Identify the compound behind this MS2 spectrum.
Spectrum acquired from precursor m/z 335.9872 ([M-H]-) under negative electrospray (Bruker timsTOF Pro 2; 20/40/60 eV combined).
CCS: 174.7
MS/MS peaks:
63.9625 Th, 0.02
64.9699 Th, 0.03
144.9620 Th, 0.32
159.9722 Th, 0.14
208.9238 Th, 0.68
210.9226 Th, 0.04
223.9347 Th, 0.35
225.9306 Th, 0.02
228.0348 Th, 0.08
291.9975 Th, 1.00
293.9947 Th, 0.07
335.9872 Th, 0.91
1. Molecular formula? C12H13Cl2NO4S
2. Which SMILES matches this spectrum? O=C(O)C1CCN(S(=O)(=O)c2cc(Cl)cc(Cl)c2)CC1
